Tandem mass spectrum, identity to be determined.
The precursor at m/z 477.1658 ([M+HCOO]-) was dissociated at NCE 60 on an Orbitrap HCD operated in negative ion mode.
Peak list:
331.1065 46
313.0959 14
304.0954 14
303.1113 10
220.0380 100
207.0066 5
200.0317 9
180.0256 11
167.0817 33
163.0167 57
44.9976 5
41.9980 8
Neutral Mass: 432.1672
Precursor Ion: C21H25F4N2O6-
Fragments: 220.0380 C12H5F3N-, 44.9976 CHO2-, 41.9980 CNO-
Diagnostic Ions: 41.9980 = cyanate
Formula: C20H24F4N2O4
Rdbe: 8
Groups: amide, ketone, carbamate, benzene ring, piperidine, trifluoromethyl, aryl fluoride
Smiles: CC(C)(C)OC(=O)N1CCC(C(=O)NCC(=O)c2ccc(F)c(C(F)(F)F)c2)CC1
